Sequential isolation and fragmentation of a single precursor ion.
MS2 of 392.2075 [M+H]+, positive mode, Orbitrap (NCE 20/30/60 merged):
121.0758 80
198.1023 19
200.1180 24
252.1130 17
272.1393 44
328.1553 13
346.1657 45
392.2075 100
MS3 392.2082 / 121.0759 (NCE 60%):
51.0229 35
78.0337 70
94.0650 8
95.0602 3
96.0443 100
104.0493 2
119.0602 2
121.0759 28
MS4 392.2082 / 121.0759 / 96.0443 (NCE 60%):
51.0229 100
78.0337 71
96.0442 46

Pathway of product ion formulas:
C22H26N5O2+, minus C15H17N3O2 gives C7H9N2+
formula	C22H25N5O2
name	ETHYL 6,7-DIMETHYL-3-[4-(PYRIDIN-2-YL)PIPERAZIN-1-YL]QUINOXALINE-2-CARBOXYLATE
smiles	CCOC(=O)c1nc2cc(C)c(C)cc2nc1N1CCN(c2ccccn2)CC1
